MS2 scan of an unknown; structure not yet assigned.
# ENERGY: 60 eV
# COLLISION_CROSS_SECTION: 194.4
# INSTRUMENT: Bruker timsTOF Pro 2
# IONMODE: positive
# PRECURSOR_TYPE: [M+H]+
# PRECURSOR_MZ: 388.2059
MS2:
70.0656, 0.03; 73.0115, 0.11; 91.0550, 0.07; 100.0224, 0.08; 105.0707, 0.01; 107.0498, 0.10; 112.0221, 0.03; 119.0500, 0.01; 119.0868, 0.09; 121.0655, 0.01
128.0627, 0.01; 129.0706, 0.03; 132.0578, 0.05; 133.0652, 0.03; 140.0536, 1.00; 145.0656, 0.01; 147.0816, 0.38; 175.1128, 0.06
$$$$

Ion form [M+H]+; neutral M computed as 388.2059 - 1.0073 = 387.1986.
formula_candidates=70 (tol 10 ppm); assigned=C21H29N3O2S; error=+1.5 ppm; rdbe=9
Top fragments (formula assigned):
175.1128 C12H15O+, loss of C9H15N3OS
147.0816 C10H11O+, loss of C11H19N3OS
140.0536 C7H10NS+, loss of C14H20N2O2
129.0706 C10H9+, loss of C11H21N3O2S
119.0868 C9H11+, loss of C12H19N3O2S
107.0498 C7H7O+, loss of C14H23N3OS
100.0224 C4H6NS+, loss of C17H24N2O2
91.0550 C7H7+, loss of C14H23N3O2S; benzyl/tropylium
70.0656 C4H8N+, loss of C17H22N2O2S; pyrrolinium (proline/pyrrolidine immonium)
The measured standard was 1-[2-(4-ethoxyphenyl)pyrrolidin-1-yl]-2-{[2-(5-methyl-1,3-thiazol-2-yl)propan-2-yl]amino}ethan-1-one (C21H29N3O2S), SMILES CCOc1ccc(C2CCCN2C(=O)CNC(C)(C)c2ncc(C)s2)cc1.
